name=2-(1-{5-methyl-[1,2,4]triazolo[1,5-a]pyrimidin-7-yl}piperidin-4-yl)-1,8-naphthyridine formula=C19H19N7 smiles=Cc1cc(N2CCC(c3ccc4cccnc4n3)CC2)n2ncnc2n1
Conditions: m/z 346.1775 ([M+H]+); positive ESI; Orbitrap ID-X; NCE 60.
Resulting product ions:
above 30% of base peak at m/z 197.107 [C13H13N2+].
5-30% at m/z 168.068 [C11H8N2+] 169.076 [C11H9N2+] 171.091 [C11H11N2+] 181.076 [C12H9N2+] 182.084 [C12H10N2+] 195.091 [C13H11N2+].
below 5% at m/z 262.134.
